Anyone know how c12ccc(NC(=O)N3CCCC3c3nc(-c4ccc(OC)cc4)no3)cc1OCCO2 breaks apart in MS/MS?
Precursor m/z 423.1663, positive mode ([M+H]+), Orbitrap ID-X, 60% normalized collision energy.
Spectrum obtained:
{"productMz": [70.0648, 147.0550, 175.0501], "int": [100, 13, 13], "annotation": ["C4H8N+", "C8H7N2O+", "C9H7N2O2+"]}
